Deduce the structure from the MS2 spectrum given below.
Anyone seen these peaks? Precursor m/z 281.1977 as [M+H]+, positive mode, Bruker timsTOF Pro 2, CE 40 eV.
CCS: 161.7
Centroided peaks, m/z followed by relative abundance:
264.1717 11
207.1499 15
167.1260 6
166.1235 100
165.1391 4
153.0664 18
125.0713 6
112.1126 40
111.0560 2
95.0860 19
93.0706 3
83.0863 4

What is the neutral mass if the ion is [M+H]+? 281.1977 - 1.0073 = 280.1904 Da.
10 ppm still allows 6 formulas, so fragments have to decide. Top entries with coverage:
C14H24N4O2 +1.8 ppm, 94%
C12H29N2O3P -4.1 ppm, 19%
C9H25ClN8 +4.8 ppm, 18%
Chosen: C14H24N4O2. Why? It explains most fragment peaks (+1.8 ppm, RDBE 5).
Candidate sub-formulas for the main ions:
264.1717 C14H22N3O2+, loss of ammonia (H3N)
166.1235 C10H16NO+, loss of C4H9N3O
153.0664 C7H9N2O2+, loss of C7H16N2
112.1126 C7H14N+, loss of C7H11N3O2
95.0860 C7H11+, loss of C7H14N4O2
Structure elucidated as Cc1noc(CCCC(=O)N2CCCC(C)C2CN)n1; its formula is C14H24N4O2.
